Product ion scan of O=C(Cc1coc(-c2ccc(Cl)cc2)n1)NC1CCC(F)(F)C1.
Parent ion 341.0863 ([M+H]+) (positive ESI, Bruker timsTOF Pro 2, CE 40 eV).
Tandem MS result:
mz,intensity,formula
137.016,999,
164.027,443,
192.022,431,
220.016,280,C11H7ClNO2+
138.995,250,
219.033,204,
85.045,113,C5H6F+
102.072,66,C5H9FN+
102.047,44,
82.066,44,C5H8N+
237.043,42,C11H10ClN2O2+
111.000,36,
